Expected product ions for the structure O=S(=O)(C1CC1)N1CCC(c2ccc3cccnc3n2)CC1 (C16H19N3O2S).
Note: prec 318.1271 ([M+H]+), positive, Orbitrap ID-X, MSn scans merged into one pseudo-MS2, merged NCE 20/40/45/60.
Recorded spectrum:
high, > 30 %: 157.0760; 171.0916; 181.0760; 318.1269
mid, 5–30 %: 104.0494; 129.0446; 130.0525; 131.0603; 155.0602; 168.0682; 169.0760; 182.0839; 183.0917
low, ≤ 5 %: 144.0681; 145.0759; 147.0552; 154.0650; 170.0839; 209.0522; 212.1185
